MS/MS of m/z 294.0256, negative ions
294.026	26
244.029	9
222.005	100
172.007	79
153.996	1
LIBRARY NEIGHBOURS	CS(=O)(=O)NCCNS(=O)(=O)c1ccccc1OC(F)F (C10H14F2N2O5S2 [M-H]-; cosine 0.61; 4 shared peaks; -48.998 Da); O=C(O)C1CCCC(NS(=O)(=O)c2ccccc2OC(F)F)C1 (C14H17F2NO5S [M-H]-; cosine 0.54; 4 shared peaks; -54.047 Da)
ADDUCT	[M-H]-
FORMULA	C10H11F2NO5S
FRAGMENTS	244.029 C9H10NO5S-; 222.005 C7H6F2NO3S-; 172.007 C6H6NO3S-
GROUPS	carboxylic acid; sulfonamide; benzene ring
SMILES	O=C(O)CCNS(=O)(=O)c1ccccc1OC(F)F
NAME	3-[2-(difluoromethoxy)benzenesulfonamido]propanoic acid
INSTRUMENT	Bruker timsTOF Pro 2
COLLISION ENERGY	20 eV
CCS	153.8
